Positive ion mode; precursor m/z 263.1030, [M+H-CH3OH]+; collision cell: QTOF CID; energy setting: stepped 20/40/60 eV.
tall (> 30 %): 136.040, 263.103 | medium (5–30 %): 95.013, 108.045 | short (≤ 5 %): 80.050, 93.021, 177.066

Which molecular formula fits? C14H18N2O5. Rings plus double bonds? 7. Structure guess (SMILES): COCC1(C(=O)O)CCCN1C(=O)c1ccc(OC)nc1.
